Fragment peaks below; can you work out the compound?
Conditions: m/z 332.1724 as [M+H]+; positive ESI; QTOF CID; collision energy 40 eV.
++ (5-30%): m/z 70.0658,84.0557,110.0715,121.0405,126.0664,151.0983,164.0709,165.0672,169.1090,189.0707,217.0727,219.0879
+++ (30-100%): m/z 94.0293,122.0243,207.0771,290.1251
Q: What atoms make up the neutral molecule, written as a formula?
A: C16H21N5O3
Q: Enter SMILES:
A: CC(C)Oc1cc(C(=O)N2CCOC(c3nncn3C)C2)ccn1
